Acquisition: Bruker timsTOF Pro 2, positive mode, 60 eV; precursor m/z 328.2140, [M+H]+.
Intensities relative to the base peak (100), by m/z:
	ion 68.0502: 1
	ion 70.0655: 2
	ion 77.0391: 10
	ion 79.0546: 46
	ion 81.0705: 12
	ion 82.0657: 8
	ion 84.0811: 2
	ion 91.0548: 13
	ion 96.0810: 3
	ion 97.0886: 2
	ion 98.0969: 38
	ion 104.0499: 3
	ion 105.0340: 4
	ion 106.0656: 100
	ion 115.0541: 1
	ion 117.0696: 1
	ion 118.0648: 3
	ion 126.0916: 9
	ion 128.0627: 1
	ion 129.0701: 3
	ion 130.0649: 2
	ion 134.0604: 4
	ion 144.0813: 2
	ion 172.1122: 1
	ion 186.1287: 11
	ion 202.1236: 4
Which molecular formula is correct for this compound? C18H25N5O. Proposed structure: Cc1nc(C)n(CC2CCCCN2C(C(N)=O)c2ccccc2)n1.
